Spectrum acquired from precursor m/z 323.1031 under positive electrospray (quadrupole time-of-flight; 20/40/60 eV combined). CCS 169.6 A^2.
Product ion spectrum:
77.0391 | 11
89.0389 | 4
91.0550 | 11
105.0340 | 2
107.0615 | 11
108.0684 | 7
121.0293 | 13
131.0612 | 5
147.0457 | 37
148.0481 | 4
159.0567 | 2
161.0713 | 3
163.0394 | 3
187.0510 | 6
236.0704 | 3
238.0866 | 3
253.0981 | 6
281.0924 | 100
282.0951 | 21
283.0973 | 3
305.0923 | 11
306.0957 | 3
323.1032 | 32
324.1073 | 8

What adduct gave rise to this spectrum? [M+H]+. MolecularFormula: C18H14N2O4. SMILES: CC(=O)Nc1ccc(NC(=O)c2cc(=O)c3ccccc3o2)cc1.
